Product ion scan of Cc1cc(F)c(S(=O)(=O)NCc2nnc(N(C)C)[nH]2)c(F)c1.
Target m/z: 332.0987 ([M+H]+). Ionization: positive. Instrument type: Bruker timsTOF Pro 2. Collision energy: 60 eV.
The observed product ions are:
- large (30-100%): 71.0616,125.0826
- medium (5-30%): 101.0202,113.0828,127.0359,140.0938
- small (0-5%): 95.0297,95.0617,97.0516,98.0593,98.0722,107.0302,115.0362,143.0305
Collision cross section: 172.4
